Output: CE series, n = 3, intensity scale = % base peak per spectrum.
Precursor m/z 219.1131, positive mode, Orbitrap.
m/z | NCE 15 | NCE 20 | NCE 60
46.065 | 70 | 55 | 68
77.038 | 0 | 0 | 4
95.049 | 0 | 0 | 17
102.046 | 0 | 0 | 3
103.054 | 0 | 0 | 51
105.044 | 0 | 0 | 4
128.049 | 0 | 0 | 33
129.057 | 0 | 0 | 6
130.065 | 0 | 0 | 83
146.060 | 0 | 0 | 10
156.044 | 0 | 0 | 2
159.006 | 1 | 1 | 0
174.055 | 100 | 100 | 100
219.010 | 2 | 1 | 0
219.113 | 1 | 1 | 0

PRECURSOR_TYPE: [M+H]+. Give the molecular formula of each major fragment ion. 174.055 C10H8NO2+, 130.065 C9H8N+, 128.049 C9H6N+, 46.065 C2H8N+. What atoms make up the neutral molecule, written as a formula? C12H14N2O2. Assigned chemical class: Organoheterocyclic compounds > Indoles and derivatives. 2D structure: CN(C)Cc1c[nH]c2ccc(C(=O)O)cc12. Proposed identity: 3-[(dimethylamino)methyl]-1H-indole-5-carboxylic acid.
